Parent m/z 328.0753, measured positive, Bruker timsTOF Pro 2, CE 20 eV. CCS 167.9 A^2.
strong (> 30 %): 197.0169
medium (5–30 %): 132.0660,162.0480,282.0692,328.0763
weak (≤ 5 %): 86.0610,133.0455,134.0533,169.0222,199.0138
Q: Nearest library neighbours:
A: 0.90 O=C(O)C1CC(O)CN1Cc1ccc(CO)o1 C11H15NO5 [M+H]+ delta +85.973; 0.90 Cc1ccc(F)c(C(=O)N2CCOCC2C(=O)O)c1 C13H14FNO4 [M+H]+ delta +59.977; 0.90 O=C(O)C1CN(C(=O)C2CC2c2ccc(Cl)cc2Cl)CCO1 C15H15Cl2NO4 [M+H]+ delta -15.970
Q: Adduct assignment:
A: [M+H]+
Q: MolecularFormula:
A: C15H15ClFNO4
Q: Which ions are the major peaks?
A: 282.0692 C14H14ClFNO2+; 197.0169 C10H7ClFO+; 169.0222 C9H7ClF+; 132.0660 C5H10NO3+; 86.0610 C4H8NO+
Q: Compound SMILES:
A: O=C(O)C1CN(C(=O)C2CC2c2c(F)cccc2Cl)CCO1
